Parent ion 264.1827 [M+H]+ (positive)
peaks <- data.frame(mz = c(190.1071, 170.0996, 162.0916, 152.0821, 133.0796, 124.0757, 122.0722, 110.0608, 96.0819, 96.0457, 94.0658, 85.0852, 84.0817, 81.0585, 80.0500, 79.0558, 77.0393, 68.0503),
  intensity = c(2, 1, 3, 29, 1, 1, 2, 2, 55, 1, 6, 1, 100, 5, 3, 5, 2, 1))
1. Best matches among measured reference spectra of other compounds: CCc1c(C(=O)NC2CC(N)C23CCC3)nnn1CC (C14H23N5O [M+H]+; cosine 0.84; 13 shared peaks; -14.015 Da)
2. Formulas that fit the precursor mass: C10H22FN5O2 (-1.3 ppm), C13H21N5O (+3.1 ppm), C12H25NO5 (+8.2 ppm), C10H25N5OS (-9.7 ppm); 7 CHNOPSFCl formulas within 10 ppm
3. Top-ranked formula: C13H21N5O
4. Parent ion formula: C13H22N5O+
5. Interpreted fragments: 152.0821 C7H10N3O+; 96.0819 C6H10N+; 94.0658 C6H8N+; 84.0817 C5H10N+; 81.0585 C5H7N+
6. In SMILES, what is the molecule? CCc1c(C(=O)NC2CC3(C2)CC3N)nnn1CC
7. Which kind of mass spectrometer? Bruker timsTOF Pro 2
8. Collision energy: 40 eV
